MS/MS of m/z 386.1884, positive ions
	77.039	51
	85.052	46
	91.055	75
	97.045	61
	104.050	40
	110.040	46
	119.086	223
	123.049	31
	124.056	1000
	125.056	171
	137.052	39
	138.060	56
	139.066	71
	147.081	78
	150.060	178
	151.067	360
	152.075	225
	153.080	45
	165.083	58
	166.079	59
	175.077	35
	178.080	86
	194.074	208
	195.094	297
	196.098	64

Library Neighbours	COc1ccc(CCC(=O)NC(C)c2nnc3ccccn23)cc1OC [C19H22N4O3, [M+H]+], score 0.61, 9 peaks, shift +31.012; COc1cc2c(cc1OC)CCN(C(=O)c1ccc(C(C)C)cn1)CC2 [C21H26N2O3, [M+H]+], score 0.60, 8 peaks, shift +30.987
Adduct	[M+H]+
Neutral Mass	385.1802
Formula	C21H24FN3O3
Fragments	195.094 C10H12FN2O+; 152.075 C8H9FN2+; 151.067 C8H8FN2+
Name	N-{[5-fluoro-6-(morpholin-4-yl)pyridin-3-yl]methyl}-5,6-dimethyl-2,3-dihydro-1-benzofuran-2-carboxamide
Smiles	C(NC(=O)C1Cc2cc(C)c(C)cc2O1)c1cnc(N2CCOCC2)c(F)c1
Instrument	Bruker timsTOF Pro 2
Collision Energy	60 eV
Ccs	192.4
